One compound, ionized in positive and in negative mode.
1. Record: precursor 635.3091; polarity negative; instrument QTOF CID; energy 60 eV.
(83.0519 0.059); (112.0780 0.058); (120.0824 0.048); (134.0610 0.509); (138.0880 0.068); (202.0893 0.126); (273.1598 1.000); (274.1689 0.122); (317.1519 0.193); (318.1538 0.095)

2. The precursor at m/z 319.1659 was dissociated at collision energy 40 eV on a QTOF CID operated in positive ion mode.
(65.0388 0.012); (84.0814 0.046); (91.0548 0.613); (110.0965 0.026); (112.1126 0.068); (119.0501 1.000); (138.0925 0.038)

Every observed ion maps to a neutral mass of 318.1582 from 635.3091 as [2M-H]-; 318.1586 from 319.1659 as [M+H]+.
Question: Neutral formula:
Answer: C17H22N2O4
Question: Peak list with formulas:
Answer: from the [M+H]+ precursor, 138.0925 C8H12NO+; 119.0501 C8H7O+; 112.1126 C7H14N+; 91.0548 C7H7+; 84.0814 C5H10N+
Question: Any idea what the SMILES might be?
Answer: Cc1ccccc1C(=O)NC1CCN(C(C(=O)O)C(C)C)C1=O
